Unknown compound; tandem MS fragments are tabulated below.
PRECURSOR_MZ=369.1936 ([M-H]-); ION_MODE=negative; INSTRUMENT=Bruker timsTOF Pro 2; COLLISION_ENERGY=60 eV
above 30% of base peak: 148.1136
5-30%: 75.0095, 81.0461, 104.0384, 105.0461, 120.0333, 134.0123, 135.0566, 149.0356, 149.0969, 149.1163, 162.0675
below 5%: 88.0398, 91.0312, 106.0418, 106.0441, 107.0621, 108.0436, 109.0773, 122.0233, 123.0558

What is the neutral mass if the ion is [M-H]-? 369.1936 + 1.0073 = 370.2009 Da.
Tolerance 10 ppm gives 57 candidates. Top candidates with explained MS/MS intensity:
C13H26N10OS -0.8 ppm, 91%
C20H26N4O3 +1.0 ppm, 99%
C17H27FN4O4 -2.0 ppm, 100%
C18H31N2O4P -3.4 ppm, 93%
C19H31ClN2O3 -3.9 ppm, 92%
Fragment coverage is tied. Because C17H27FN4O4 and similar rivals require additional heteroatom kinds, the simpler C20H26N4O3 is chosen (+1.0 ppm; RDBE 10).
Interpreting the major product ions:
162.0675 C8H8N3O-, loss of C12H17NO2
149.0356 C7H5N2O2-, loss of C13H20N2O
148.1136 C10H14N-, loss of C10H11N3O3
135.0566 C7H7N2O-, loss of C13H18N2O2
120.0333 C6H4N2O-, loss of C14H21N2O2
106.0418 C5H4N3-, loss of C15H21NO3
105.0461 C6H5N2-, loss of C14H20N2O3
104.0384 C6H4N2-, loss of C14H21N2O3
81.0461 C4H5N2-, loss of C16H20N2O3
The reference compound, CCc1ccc(CC)c(NC(=O)C2OCC(=O)N(C)C2c2cnn(C)c2)c1, has the formula C20H26N4O3.
Record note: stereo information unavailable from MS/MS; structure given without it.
